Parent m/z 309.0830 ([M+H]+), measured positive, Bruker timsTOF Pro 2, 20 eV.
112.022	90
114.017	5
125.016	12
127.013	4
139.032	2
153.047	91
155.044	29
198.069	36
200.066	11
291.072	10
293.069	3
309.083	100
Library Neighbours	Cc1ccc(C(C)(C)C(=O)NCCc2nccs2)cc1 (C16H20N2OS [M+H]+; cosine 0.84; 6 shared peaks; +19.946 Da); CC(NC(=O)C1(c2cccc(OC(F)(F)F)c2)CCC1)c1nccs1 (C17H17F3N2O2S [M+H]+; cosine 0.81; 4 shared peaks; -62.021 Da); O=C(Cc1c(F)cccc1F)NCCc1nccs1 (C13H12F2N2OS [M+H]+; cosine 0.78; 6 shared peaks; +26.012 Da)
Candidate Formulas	C12H12N4O6 (+0.1 ppm), C7H19Cl2FN6S (+1.4 ppm), C15H17ClN2OS (+2.3 ppm), C11H17ClN2O6 (-5.8 ppm), C10H17ClF4N2S (+6.5 ppm); 69 CHNOPSFCl formulas within 10 ppm
Formula	C15H17ClN2OS
Smiles	CC(C)(C(=O)NCCc1nccs1)c1ccccc1Cl
